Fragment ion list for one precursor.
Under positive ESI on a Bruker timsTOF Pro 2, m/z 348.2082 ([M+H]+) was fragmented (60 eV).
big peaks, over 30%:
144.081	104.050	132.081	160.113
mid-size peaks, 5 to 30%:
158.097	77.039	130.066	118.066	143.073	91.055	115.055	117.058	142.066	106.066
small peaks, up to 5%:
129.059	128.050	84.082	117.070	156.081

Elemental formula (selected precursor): C22H26N3O+. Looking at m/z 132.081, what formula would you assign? C9H10N+. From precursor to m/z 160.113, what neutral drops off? C11H12N2O. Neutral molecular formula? C22H25N3O. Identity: 2-(7-methyl-1H-indol-3-yl)-N-(1-phenylpiperidin-3-yl)acetamide. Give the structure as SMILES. Cc1cccc2c(CC(=O)NC3CCCN(c4ccccc4)C3)c[nH]c12.
